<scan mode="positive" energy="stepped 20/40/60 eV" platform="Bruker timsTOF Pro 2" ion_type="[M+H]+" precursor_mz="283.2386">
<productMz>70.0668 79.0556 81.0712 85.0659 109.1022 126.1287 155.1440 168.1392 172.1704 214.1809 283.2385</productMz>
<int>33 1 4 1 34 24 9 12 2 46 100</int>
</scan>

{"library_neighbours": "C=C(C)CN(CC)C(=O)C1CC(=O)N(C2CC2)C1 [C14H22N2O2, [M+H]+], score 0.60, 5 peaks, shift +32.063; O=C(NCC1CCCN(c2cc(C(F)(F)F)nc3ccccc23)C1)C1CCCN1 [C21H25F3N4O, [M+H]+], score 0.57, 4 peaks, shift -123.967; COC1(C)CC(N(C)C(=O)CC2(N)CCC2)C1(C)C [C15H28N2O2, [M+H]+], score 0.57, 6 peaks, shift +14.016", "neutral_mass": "282.2307", "candidate_formulas": "C16H30N2O2 (+2.1 ppm), C9H27FN8O (+7.6 ppm)", "formula": "C16H30N2O2", "fragments": "214.1809 C12H24NO2+, 168.1392 C10H18NO+, 155.1440 C10H19O+, 126.1287 C8H16N+, 109.1022 C8H13+, 81.0712 C6H9+, 70.0668 C4H8N+", "smiles": "CCOC1CC(NC(=O)CC2CCCN2)C1(CC)CC"}
